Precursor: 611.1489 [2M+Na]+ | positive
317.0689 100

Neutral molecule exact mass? 294.0787
Neutral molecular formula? C12H14N4O3S
Instrument: Bruker timsTOF Pro 2
Energy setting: 20/40/60 eV combined
CCS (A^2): 278.5
